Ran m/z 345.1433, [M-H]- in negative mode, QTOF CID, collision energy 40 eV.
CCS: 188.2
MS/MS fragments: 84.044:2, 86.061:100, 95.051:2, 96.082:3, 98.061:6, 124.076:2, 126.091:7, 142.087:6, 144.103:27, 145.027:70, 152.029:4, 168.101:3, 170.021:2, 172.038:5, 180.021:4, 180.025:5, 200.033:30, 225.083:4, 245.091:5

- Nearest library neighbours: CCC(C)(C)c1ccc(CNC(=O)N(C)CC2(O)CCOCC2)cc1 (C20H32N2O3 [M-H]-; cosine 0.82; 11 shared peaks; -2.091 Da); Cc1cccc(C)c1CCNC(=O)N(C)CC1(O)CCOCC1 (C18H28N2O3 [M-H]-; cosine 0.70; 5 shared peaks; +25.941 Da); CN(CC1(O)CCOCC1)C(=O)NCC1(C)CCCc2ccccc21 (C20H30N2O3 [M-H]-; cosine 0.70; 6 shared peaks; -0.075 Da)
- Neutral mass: 346.1504
- Formulas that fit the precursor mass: C16H21F3N2O3 (+0.4 ppm), C9H21F3N8OS (-1.6 ppm), C11H22N8O3S (-8.6 ppm), C11H28Cl2N6S (+9.4 ppm); 65 CHNOPSFCl formulas within 10 ppm
- What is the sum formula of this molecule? C16H21F3N2O3
- Give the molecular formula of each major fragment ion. 245.091 C11H12F3N2O-, 200.033 C9H5F3NO-, 145.027 C7H4F3-, 144.103 C7H14NO2-, 142.087 C7H12NO2-, 126.091 C7H12NO-, 98.061 C5H8NO-, 86.061 C4H8NO-
- Loss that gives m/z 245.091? C5H8O2
- Identify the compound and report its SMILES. CN(CC1(O)CCOCC1)C(=O)NCc1ccc(C(F)(F)F)cc1
- Compound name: 3-[(4-hydroxyoxan-4-yl)methyl]-3-methyl-1-{[4-(trifluoromethyl)phenyl]methyl}urea
